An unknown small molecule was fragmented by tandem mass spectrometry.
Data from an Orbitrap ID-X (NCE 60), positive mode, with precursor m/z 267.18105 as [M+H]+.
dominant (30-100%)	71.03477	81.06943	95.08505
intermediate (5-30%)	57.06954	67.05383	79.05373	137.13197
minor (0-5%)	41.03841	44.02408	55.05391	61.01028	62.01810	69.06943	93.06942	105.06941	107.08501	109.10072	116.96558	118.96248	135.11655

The [M+H]+ assignment implies a neutral mass of 267.18105 - 1.0073 = 266.1738 Da.
Considering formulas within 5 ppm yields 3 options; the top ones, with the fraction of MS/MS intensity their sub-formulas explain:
C8H23ClN8 +1.3 ppm, 13%
C13H22N4O2 -1.9 ppm, 96%
C12H26O6 +3.1 ppm, 9%
The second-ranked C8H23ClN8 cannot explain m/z 137.13197, whereas C13H22N4O2 assigns it as C10H17+.
The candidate C13H22N4O2 wins on explained fragment intensity; error -1.9 ppm, RDBE 5.
Taking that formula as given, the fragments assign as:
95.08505 C7H11+, loss of C6H12N4O2
81.06943 C6H9+, loss of C7H14N4O2
71.03477 CH3N4+, loss of C12H20O2
67.05383 C5H7+, loss of C8H16N4O2
57.06954 C4H9+, loss of C9H14N4O2; butyl cation
Matched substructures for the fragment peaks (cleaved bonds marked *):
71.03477 *n1cnnn1
67.05383 *C(*)C(C)(C)C
57.06954 *C(C)(C)C
The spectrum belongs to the C13H22N4O2 compound CC(C)(C)C1CCC(CC(=O)O)(n2cnnn2)CC1.
Stereochemistry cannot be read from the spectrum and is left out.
